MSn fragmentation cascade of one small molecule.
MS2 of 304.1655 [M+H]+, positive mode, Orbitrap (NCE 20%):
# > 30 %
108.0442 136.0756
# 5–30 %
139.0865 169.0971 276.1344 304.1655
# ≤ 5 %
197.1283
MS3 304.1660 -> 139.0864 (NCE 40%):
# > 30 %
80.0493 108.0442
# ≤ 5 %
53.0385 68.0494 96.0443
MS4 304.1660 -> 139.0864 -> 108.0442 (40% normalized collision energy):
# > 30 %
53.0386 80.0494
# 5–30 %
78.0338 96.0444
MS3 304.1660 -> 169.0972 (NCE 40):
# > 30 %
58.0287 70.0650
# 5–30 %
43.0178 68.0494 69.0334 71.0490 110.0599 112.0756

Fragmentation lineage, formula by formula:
C16H22N3O3+ -(C9H11NO2)-> C7H11N2O+ -(CH5N)-> C6H6NO+
C16H22N3O3+ -(C8H9NO)-> C8H13N2O2+
- So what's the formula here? C16H21N3O3
- State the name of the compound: 2-(3,5-DIMETHYL-1,2-OXAZOL-4-YL)-N-[(2-ETHOXYPYRIDIN-3-YL)METHYL]-N-METHYLACETAMIDE
- Structure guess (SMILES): CCOc1ncccc1CN(C)C(=O)Cc1c(C)noc1C
